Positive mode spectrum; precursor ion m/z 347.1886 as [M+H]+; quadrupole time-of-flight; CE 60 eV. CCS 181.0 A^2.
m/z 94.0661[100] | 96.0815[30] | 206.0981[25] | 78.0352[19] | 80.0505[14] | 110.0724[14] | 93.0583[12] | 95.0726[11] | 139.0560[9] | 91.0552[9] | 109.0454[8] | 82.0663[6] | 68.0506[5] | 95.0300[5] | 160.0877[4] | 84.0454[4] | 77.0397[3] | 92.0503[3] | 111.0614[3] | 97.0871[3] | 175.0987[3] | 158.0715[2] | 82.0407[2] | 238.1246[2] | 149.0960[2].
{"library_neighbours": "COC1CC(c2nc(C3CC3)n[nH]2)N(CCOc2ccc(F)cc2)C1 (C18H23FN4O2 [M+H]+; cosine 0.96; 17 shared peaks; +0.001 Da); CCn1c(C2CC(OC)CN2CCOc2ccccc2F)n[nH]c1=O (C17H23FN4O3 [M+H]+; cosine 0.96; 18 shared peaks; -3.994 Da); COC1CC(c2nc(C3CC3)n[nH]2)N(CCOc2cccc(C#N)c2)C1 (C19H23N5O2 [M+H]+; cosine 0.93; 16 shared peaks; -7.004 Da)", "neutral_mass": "346.1805", "formula": "C18H23FN4O2", "diagnostic_ions": "109.0454 = fluorobenzyl", "rdbe": "9", "smiles": "COC1CC(c2nc(C3CC3)n[nH]2)N(CCOc2ccccc2F)C1", "name": "3-cyclopropyl-5-[(2S,4R)-1-[2-(2-fluorophenoxy)ethyl]-4-methoxypyrrolidin-2-yl]-1H-1,2,4-triazole"}
